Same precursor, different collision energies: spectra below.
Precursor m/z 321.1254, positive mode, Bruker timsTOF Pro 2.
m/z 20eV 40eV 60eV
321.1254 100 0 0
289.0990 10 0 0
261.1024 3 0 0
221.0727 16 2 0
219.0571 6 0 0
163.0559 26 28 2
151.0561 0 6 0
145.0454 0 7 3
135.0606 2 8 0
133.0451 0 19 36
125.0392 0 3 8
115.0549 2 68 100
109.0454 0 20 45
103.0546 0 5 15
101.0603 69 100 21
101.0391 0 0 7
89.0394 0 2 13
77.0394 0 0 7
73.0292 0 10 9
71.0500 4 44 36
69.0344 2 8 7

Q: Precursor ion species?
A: [M+H]+
Q: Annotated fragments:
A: 221.0727 C11H10FN2O2+; 133.0451 C9H6F+; 109.0454 C7H6F+; 103.0546 C8H7+; 101.0603 C5H9O2+; 73.0292 C3H5O2+; 71.0500 C4H7O+
Q: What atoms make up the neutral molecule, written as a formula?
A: C16H17FN2O4
Q: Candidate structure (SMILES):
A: n1nc(C2(OC)CCOC2)oc1C1(Oc2ccccc2F)CC1
Q: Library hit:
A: 2-[1-(2-fluorophenoxy)cyclopropyl]-5-(3-methoxyoxolan-3-yl)-1,3,4-oxadiazole
